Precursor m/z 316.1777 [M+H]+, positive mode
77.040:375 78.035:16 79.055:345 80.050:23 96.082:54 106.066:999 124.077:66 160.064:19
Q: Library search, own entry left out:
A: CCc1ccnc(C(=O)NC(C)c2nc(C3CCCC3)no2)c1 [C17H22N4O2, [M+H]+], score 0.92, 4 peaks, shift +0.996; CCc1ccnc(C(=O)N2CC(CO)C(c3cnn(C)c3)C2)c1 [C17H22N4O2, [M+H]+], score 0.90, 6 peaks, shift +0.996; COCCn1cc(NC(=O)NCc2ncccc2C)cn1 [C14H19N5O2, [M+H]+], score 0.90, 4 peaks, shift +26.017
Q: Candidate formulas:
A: C13H22FN5O3 (-0.8 ppm), C14H26N3O3P (-2.4 ppm), C16H21N5O2 (+2.9 ppm), C8H26ClN9S (-5.1 ppm), C13H27F2NO3S (+7.8 ppm); 24 CHNOPSFCl formulas within 10 ppm
Q: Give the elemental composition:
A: C16H21N5O2
Q: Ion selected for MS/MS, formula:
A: C16H22N5O2+
Q: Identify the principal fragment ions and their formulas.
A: 124.077 C7H10NO+, 106.066 C7H8N+, 96.082 C6H10N+, 79.055 C6H7+, 77.040 C6H5+
Q: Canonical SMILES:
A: CCc1ccnc(C(=O)N2CCCC(O)(Cn3ccnn3)C2)c1
Q: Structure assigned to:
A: 1-(4-ethylpyridine-2-carbonyl)-3-[(1H-1,2,3-triazol-1-yl)methyl]piperidin-3-ol
Q: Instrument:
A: Bruker timsTOF Pro 2
Q: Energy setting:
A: 60 eV
Q: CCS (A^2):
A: 169.5
